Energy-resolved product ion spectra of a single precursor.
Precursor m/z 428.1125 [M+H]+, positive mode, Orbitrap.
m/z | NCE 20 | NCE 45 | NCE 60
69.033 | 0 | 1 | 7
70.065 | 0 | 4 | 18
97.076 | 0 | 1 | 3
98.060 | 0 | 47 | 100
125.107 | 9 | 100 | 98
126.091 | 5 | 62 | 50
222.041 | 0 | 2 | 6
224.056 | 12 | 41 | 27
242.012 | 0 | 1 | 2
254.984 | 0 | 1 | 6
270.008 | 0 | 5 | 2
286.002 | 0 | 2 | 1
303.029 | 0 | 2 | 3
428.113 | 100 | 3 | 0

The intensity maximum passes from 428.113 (C18H26N3O3S3+) at low energy to 98.060 (C5H8NO+) at high energy.
FORMULA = C18H25N3O3S3
SMILES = CC(C)(C)c1csc(-c2csc(S(=O)(=O)NCCCN3CCCC3=O)c2)n1
